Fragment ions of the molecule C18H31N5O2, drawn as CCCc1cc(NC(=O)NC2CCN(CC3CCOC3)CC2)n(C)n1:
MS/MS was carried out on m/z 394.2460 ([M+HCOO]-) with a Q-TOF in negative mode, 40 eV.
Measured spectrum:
30-100%: 138.105. 5-30%: 123.077	123.081.
